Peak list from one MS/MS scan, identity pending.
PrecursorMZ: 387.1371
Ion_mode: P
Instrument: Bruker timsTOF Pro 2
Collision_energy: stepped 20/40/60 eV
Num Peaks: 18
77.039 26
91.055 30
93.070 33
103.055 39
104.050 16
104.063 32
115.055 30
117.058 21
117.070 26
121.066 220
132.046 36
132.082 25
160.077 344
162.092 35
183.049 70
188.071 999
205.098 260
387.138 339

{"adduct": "[M+H]+", "fragments": "205.098 C11H13N2O2+; 188.071 C11H10NO2+; 160.077 C10H10NO+", "diagnostic_ions": "91.055 = benzyl/tropylium, 77.039 = phenyl", "formula": "C20H22N2O4S", "groups": "amide; lactam; benzene ring", "smiles": "CC(NC(=O)c1cccc(N2CCCC2=O)c1)c1ccc(S(C)(=O)=O)cc1"}
